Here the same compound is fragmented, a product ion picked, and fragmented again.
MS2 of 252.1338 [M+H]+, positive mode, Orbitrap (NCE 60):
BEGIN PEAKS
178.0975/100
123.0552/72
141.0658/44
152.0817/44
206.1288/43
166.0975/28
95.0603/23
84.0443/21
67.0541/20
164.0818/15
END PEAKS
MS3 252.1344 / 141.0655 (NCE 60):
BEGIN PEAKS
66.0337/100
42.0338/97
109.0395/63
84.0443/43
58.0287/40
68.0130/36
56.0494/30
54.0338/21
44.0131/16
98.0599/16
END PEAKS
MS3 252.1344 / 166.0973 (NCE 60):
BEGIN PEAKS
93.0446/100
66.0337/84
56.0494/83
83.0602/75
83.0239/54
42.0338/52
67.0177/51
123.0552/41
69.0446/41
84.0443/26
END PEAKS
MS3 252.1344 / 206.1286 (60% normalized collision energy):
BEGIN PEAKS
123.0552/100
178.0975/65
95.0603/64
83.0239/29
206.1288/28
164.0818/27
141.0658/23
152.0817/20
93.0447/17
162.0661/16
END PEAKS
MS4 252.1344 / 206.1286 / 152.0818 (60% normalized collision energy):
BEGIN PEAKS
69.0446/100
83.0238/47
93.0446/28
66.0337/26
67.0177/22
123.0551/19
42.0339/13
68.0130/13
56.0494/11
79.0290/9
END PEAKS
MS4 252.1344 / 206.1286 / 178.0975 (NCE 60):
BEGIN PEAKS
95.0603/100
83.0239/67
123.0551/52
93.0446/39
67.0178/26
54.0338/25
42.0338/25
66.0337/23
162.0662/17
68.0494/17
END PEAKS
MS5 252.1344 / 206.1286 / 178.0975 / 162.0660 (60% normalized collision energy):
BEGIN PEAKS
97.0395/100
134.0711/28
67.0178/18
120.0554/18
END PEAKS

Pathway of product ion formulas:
C12H18N3O3+, minus C4H6O2 gives C8H12N3O+
C12H18N3O3+, minus CH2O2 gives C11H16N3O+, minus C4H6 gives C7H10N3O+
C12H18N3O3+, minus CH2O2 gives C11H16N3O+, minus C2H4 gives C9H12N3O+, minus CH4 gives C8H8N3O+
Determine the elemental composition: C12H17N3O3
Canonical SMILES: c1(N2CCCC(C(=O)O)C2)nc(C)cc(OC)n1
